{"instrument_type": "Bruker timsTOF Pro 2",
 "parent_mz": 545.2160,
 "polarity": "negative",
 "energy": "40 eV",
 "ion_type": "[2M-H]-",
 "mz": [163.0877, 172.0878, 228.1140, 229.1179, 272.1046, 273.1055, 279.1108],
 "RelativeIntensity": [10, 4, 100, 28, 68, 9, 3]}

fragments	272.1046 C14H14N3O3-; 228.1140 C13H14N3O-; 172.0878 C10H10N3-
formula	C14H15N3O3
rdbe	9
smiles	CCC(=O)Nc1cccc(-n2ncc(C(=O)O)c2C)c1
